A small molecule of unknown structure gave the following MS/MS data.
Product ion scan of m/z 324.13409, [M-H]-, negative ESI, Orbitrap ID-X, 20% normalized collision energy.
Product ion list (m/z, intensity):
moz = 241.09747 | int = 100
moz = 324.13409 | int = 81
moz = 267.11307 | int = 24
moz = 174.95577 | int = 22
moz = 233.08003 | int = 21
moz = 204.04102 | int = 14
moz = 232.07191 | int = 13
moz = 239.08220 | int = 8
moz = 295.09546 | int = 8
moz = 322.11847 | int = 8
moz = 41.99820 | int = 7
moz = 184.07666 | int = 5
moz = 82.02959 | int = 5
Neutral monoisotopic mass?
325.1426
What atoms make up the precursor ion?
C18H18N3O3-
Which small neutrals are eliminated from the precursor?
C7H8 (toluene) to 232.07191
From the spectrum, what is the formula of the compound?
C18H19N3O3
Functional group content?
amide; benzene ring; pyridine
Structure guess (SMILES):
CNC(=O)c1cc(C(=O)NC2CC2)cn(Cc2ccccc2)c1=O
